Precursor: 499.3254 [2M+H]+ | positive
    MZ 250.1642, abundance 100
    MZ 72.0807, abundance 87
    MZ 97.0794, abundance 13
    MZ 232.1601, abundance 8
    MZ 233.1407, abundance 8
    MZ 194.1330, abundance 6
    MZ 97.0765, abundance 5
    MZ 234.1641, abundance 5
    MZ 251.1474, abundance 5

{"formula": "C12H19N5O", "fragments": "250.1642 C12H20N5O+; 233.1407 C12H17N4O+; 97.0765 C5H9N2+; 72.0807 C4H10N+", "name": "2-methyl-1-{5-[5-(propan-2-yl)-1H-pyrazol-3-yl]-1,2,4-oxadiazol-3-yl}propan-1-amine", "smiles": "CC(C)c1cc(-c2nc(C(N)C(C)C)no2)n[nH]1", "instrument": "Bruker timsTOF Pro 2", "collision_energy": "stepped 20/40/60 eV", "ccs": "229.5"}
